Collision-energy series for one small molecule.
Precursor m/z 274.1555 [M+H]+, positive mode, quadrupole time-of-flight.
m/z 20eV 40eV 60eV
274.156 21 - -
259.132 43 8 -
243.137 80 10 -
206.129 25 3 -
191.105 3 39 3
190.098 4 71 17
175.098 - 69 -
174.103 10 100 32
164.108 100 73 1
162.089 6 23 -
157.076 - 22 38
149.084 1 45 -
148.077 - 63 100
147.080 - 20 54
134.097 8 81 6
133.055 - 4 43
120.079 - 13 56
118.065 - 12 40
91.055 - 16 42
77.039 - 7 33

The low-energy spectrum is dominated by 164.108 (C10H14NO+), the high-energy spectrum by 148.077 (C9H10NO+).
1. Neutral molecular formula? C15H19N3O2
2. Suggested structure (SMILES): COc1c(C)ccc(NCc2noc(C3CC3)n2)c1C
3. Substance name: N-[(5-cyclopropyl-1,2,4-oxadiazol-3-yl)methyl]-3-methoxy-2,4-dimethylaniline
